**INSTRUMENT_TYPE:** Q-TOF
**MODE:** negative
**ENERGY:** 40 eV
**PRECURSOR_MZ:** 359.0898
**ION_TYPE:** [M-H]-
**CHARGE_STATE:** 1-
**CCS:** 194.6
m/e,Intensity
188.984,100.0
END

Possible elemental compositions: C18H20N2O2S2 (+1.3 ppm), C23H14F2O2 (+2.5 ppm), C16H25O3PS2 (-3.3 ppm), C15H19ClF2N4S (-4.5 ppm), C9H18ClF5N4O3 (-4.7 ppm); 123 CHNOPSFCl formulas within 10 ppm
Anyone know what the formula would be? C18H20N2O2S2
Which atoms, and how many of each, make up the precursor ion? C18H19N2O2S2-
SMILES: O=C(NCCCN1CCOCC1)c1cc2sc3ccccc3c2s1
Q: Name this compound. N-[3-(morpholin-4-yl)propyl]-3,7-dithiatricyclo[6.4.0.0,2,6]dodeca-1(8),2(6),4,9,11-pentaene-4-carboxamide
